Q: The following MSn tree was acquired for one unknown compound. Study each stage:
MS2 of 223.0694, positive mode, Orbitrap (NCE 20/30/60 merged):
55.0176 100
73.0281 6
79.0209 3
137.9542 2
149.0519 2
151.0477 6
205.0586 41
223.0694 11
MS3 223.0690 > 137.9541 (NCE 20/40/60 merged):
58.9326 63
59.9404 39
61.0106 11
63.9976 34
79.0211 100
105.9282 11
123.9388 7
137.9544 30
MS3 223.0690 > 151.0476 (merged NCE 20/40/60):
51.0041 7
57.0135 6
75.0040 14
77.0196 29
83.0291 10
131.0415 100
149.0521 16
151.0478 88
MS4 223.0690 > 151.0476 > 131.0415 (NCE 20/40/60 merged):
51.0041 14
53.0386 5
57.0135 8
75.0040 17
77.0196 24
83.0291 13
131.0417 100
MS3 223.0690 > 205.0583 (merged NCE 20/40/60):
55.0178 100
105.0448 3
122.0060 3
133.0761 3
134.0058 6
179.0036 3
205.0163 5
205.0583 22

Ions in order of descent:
C8H10F3N2O2+ -(C3H4O2)-> C5H6F3N2+ -(FH)-> C5H5F2N2+
C8H10F3N2O2+ -(H2O)-> C8H8F3N2O+
{"adduct": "[M+H]+", "formula": "C8H9F3N2O2", "smiles": "Cc1cc(C(F)(F)F)nn1CCC(=O)O"}
